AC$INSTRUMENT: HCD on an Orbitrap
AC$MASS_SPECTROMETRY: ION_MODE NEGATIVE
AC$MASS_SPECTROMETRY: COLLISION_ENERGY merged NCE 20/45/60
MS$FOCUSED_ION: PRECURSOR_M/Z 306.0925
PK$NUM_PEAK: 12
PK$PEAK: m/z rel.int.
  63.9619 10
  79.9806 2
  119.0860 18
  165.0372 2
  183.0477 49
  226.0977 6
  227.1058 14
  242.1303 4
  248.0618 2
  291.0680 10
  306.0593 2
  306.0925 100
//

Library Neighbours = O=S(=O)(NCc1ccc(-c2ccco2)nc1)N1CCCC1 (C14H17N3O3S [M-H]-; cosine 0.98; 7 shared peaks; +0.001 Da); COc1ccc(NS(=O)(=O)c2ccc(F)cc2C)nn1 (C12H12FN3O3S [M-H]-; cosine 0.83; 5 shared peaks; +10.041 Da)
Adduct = [M-H]-
Candidate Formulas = C14H15ClFN5 (-0.7 ppm), C14H17N3O3S (+2.3 ppm), C13H22ClNO3S (-3.6 ppm), C17H13F4N (+4.4 ppm), C10H21F3NO2PS (+4.9 ppm); 23 CHNOPSFCl formulas within 5 ppm
Formula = C14H17N3O3S
Fragments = 291.0680 C13H13N3O3S-, 183.0477 C9H11O2S-, 119.0860 C9H11-
Neutral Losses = CH3 (a methyl radical) to 291.0680
Smiles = COc1ncc(NS(=O)(=O)c2c(C)cc(C)cc2C)cn1
